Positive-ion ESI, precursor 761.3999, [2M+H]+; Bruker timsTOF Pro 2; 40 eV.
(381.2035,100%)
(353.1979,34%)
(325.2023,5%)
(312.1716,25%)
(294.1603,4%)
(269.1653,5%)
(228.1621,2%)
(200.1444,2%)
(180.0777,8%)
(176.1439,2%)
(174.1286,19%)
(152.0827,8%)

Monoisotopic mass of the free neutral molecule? 380.1961
Q: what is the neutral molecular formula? C20H24N6O2
What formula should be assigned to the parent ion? C40H49N12O4+
Which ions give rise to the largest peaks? 381.2035 C20H25N6O2+, 174.1286 C12H16N+
Functional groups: amide, benzene ring, piperidine
Structure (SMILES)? Cc1nnc(Cn2nnc(C(=O)N3CCC(Cc4ccccc4)CC3)c2C)o1
